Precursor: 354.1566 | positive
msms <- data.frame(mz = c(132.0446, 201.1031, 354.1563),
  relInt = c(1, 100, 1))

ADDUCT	[M+H]+
FORMULA	C18H19N5O3
SMILES	O=C(NC1CC1)c1noc(C2CCCN2Cc2nc3ccccc3o2)n1
INSTRUMENT	Bruker timsTOF Pro 2
COLLISION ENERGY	20 eV
CCS	182.6
